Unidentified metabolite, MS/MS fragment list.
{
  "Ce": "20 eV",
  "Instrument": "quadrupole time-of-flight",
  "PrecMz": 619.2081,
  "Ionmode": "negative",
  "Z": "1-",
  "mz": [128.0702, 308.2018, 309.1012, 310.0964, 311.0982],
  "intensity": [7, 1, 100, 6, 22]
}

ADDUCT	[2M-H]-
FORMULA	C15H19ClN2O3
SMILES	CC1(C(=O)O)CCCN1CCC(=O)Nc1ccc(Cl)cc1
